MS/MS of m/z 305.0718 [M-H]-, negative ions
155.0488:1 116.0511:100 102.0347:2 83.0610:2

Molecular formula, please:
C13H14N4O3S
Does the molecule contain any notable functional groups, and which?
sulfone, nitrile, benzene ring
Please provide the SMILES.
CCCn1c(O)nnc1S(=O)(=O)Cc1ccccc1C#N
What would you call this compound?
2-{[(5-hydroxy-4-propyl-4H-1,2,4-triazol-3-yl)sulfonyl]methyl}benzonitrile
Instrument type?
Bruker timsTOF Pro 2
Energy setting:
40 eV
CCS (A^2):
164.9
